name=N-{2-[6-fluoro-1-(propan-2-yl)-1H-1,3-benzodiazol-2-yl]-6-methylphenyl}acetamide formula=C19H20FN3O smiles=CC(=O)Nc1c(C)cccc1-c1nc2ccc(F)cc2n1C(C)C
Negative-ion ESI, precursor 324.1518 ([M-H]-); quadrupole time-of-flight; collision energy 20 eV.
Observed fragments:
strong (>30%): 240.0951 [C14H11FN3-] 282.1048 [C16H13FN3O-] 324.1527 [C19H19FN3O-]
medium (5-30%): 278.1096 [C17H13FN3-]
weak (<5%): 205.0207
